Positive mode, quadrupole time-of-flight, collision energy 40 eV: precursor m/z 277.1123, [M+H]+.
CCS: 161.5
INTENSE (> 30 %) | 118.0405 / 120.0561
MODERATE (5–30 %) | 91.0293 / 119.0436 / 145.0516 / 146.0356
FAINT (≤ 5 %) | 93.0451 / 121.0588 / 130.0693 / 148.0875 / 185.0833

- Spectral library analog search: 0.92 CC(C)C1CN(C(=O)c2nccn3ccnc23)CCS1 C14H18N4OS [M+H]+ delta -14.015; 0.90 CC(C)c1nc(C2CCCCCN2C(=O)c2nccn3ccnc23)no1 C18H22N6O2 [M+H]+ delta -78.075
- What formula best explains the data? C13H16N4OS
- Major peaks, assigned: 146.0356 C7H4N3O+; 120.0561 C6H6N3+; 118.0405 C6H4N3+
- Can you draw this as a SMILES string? CC1CN(C(=O)c2nccn3ccnc23)CC(C)S1
